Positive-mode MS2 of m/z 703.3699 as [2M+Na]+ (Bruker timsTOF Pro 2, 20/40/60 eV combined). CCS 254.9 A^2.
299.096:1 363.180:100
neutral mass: 340.1899
formula: C19H24N4O2
rdbe: 10
